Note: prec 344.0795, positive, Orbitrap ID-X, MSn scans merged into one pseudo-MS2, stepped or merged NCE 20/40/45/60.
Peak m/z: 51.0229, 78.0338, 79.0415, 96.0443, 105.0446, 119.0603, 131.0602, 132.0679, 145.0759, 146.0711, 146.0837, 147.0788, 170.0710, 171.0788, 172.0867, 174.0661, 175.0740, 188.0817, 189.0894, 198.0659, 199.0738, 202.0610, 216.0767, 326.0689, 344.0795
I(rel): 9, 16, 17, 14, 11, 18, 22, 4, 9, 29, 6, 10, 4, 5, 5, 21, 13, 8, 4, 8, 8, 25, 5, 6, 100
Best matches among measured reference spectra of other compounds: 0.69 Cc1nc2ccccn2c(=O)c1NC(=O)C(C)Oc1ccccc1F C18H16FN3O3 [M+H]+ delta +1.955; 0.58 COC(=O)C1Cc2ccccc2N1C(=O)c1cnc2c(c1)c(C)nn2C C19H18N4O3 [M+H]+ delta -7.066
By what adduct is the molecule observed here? [M+H]+
Proposed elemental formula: C17H14ClN3O3
Which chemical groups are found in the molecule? amide; benzene ring; pyridine; pyrimidine; aryl chloride
Canonical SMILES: Cc1nc2ccccn2c(=O)c1NC(=O)COc1ccc(Cl)cc1
